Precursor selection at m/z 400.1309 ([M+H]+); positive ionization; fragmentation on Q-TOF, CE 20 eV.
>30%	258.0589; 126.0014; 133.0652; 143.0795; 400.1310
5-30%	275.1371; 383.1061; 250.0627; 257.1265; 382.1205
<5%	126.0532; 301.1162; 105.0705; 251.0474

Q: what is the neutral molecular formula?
C18H20F3N3O2S
Predicted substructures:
amide, primary amine, benzene ring, thiophene, trifluoromethyl
Please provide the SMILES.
CCc1ccc(C(=O)Nc2sccc2C(=O)NC(CCN)C(F)(F)F)cc1
